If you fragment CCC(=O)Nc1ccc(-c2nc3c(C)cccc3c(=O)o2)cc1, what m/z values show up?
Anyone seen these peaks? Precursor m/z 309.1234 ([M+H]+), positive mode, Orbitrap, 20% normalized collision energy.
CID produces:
**> 30 %** 309.1238 [C18H17N2O3+]
**5–30 %** 160.0394 [C9H6NO2+]	176.0708
**≤ 5 %** 253.0973 [C15H13N2O2+]
